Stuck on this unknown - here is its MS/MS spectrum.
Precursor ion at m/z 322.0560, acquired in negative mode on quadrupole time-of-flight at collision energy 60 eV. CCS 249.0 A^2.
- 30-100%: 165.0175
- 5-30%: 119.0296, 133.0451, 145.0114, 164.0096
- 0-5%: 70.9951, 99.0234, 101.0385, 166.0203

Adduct [M-H]- -> M = 322.0560 + 1.0073 = 323.0633 Da
10 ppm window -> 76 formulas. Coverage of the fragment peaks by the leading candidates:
C13H8F3N5O2 +0.8 ppm, 100%
C15H14FNO4S +1.6 ppm, 97%
C16H10FN5S -2.5 ppm, 100%
C10H9F4N5O3 -2.7 ppm, 100%
Fragment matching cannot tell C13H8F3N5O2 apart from C15H14FNO4S; the correct formula is C15H14FNO4S (+1.6 ppm, RDBE 9).
Fragment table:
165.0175 C9H6FS-, loss of C6H7NO4
164.0096 C9H5FS-, loss of C6H8NO4
145.0114 C9H5S-, loss of C6H8FNO4
Interpreted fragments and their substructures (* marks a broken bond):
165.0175 *c1sc2cccc(F)c2c1C
164.0096 *c1sc2cccc(F)c2c1C
145.0114 *c1sc2cccc(*)c2c1C
In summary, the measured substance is Cc1c(C(=O)N2CCOCC2C(=O)O)sc2cccc(F)c12, of composition C15H14FNO4S.
